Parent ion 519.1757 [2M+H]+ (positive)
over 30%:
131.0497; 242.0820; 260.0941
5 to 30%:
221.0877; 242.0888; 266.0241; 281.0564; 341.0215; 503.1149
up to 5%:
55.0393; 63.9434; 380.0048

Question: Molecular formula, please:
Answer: C14H13NO4
Question: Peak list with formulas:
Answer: 260.0941 C14H14NO4+, 242.0820 C14H12NO3+, 131.0497 C9H7O+
Question: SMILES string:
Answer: c1(C(=O)NCCc2ccc(C(=O)O)cc2)ccco1
Question: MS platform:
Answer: Bruker timsTOF Pro 2
Question: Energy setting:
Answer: 20/40/60 eV combined
Question: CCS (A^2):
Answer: 212.6
